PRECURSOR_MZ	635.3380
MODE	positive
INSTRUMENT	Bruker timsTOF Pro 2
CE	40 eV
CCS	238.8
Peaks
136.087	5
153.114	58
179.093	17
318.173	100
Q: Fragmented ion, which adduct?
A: [2M+H]+
Q: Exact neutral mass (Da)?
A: 317.1652
Q: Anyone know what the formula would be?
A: C16H20FN5O
Q: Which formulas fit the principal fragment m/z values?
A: 318.173 C16H21FN5O+, 153.114 C7H13N4+, 136.087 C7H10N3+
Q: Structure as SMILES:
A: c1(CCNC(=O)NCc2nnc3n2CCCC3)cccc(F)c1
